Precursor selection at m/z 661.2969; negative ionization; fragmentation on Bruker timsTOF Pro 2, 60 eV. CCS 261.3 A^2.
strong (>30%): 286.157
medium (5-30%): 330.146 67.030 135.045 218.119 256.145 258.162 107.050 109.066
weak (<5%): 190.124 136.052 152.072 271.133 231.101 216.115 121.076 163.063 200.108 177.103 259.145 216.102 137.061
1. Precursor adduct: [2M-H]-
2. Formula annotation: C17H21N3O4
3. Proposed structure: CC(C)c1occc1C(=O)N1CCC(n2cc(C(=O)O)cn2)CC1
4. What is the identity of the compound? 1-{1-[2-(propan-2-yl)furan-3-carbonyl]piperidin-4-yl}-1H-pyrazole-4-carboxylic acid
